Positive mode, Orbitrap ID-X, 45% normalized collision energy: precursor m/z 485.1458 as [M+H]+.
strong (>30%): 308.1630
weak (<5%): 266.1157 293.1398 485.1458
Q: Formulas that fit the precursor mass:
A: C24H22F2N4O3S (+0.9 ppm), C23H26F2O7S (+3.7 ppm), C18H30ClF5N2OS2 (-4.8 ppm); 205 CHNOPSFCl formulas within 5 ppm
Q: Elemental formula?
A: C24H22F2N4O3S
Q: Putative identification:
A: 4-[5-(3,5-DIFLUOROBENZENESULFONAMIDO)-1-METHYL-1H-1,3-BENZODIAZOL-2-YL]-N-(PROPAN-2-YL)BENZAMIDE
Q: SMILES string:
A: CC(C)NC(=O)c1ccc(-c2nc3cc(NS(=O)(=O)c4cc(F)cc(F)c4)ccc3n2C)cc1
